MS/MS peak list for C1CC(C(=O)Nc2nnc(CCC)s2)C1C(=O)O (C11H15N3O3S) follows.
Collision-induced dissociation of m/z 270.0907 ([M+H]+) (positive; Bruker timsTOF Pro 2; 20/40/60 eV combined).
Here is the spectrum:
69.0090 [5] 75.0017 [8] 81.0342 [4] 99.0447 [10] 100.9813 [4] 102.0377 [6] 127.0333 [17] 144.0594 [54] 170.0387 [100] 170.0756 [3] 193.0978 [3] 196.0907 [38] 198.0703 [4] 224.0855 [84] 252.0804 [72] 270.0909 [20]
